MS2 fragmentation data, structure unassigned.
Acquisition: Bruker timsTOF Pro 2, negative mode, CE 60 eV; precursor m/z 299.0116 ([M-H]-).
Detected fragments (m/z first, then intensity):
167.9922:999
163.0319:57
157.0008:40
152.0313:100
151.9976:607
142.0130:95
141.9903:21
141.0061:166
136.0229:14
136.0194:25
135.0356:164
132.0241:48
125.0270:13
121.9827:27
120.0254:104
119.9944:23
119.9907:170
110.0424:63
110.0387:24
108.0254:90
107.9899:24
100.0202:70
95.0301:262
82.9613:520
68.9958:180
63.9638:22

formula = C9H8F4N2O3S
smiles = NC(=O)CNc1ccc(F)cc1S(=O)(=O)C(F)(F)F
